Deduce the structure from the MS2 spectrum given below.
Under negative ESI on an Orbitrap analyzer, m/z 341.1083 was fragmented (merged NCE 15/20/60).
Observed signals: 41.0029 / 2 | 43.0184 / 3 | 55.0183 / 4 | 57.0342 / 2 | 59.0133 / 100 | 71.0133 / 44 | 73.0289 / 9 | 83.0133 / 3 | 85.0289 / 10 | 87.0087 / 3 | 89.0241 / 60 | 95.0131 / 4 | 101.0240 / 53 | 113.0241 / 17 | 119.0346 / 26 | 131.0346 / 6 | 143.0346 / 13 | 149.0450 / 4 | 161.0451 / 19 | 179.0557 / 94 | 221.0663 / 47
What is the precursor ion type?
[M-H]-
Neutral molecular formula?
C12H22O11
Write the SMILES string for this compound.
OCC1OC(OCC2OC(O)(CO)C(O)C2O)C(O)C(O)C1O
Name:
6-O-alpha-D-glucopyranosyl-beta-D-fructofuranose
